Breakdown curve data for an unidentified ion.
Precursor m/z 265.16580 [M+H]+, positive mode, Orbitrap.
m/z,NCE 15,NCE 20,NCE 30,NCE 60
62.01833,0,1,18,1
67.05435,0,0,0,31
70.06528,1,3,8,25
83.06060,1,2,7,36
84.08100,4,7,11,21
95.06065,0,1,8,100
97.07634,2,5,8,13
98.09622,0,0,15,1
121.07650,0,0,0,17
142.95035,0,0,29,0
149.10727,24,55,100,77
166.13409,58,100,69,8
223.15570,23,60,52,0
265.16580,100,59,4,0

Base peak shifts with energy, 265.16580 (C13H21N4O2+) first, then 95.06065 (C5H7N2+) at the top of the ramp.
Main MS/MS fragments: 223.15570 C11H19N4O+, 166.13409 C9H16N3+, 149.10727 C9H13N2+, 121.07650 C7H9N2+, 98.09622 C6H12N+, 97.07634 C5H9N2+, 95.06065 C5H7N2+, 84.08100 C5H10N+. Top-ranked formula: C13H20N4O2. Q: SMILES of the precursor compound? CC(=O)NCC(=O)N1CCCCC1c1ccnn1C.
